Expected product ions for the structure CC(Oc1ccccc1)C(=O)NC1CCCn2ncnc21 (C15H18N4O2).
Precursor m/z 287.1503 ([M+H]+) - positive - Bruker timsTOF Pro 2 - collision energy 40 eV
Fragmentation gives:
s, >30%	121.0651, 122.0715, 137.0824
m, 5-30%	77.0392, 91.0549, 93.0705
w, <5%	103.0546, 139.0982, 161.0826
